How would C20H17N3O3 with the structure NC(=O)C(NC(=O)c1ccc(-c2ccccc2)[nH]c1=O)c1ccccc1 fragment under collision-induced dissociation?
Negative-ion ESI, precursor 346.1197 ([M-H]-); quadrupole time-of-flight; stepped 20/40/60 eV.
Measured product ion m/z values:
101.0401 39
142.0658 28
170.0612 999
179.0617 154
195.0559 64
213.0670 88
230.0975 59
257.0857 33
258.0927 65
285.1043 419
303.1148 899
328.1100 187
329.0935 111
346.1201 871
CCS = 188.8
